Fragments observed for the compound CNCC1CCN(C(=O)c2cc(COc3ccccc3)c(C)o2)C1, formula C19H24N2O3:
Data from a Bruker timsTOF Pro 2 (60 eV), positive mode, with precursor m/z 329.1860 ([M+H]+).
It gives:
128.0617 3 C10H8+
122.0365 12 C7H6O2+
121.0284 6 C7H5O2+
94.0416 100 C6H6O+
82.0652 2 C5H8N+
66.0465 6 C5H6+
65.0384 4 C5H5+
Collision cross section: 187.2
